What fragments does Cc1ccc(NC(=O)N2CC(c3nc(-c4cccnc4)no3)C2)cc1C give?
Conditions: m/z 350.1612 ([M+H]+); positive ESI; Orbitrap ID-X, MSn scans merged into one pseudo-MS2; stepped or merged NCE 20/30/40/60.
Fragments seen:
++ (5-30%)	79.042; 148.076; 105.045
+++ (>30%)	174.066; 121.039; 203.093; 120.056; 350.161; 78.034; 55.018; 132.056; 51.023
